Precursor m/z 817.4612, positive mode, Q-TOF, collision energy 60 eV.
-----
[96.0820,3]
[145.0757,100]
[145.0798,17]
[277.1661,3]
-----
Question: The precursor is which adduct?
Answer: [2M+H]+
Question: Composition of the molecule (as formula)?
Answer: C22H28N6O2
Question: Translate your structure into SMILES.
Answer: Cc1ccn2c(CN3CCCC(n4ncc(N5CCC(O)C5)cc4=O)C3)cnc2c1
